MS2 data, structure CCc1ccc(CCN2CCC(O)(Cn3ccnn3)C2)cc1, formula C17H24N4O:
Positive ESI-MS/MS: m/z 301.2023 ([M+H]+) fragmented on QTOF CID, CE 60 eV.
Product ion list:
m/z | norm. int.
---: | ---:
77.040 | 21
79.056 | 22
86.061 | 2
91.056 | 22
96.082 | 8
103.055 | 24
105.071 | 100
115.055 | 4
117.070 | 10
119.086 | 3
131.086 | 2
133.102 | 15
CCS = 171.2
